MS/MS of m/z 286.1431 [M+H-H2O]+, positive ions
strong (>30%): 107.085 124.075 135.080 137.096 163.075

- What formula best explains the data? C17H21NO4
- Deduced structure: COc1ccc(NC(=O)C2CC(=O)OC23CCCCC3)cc1
- Instrument: Orbitrap ID-X
- CE: NCE 30
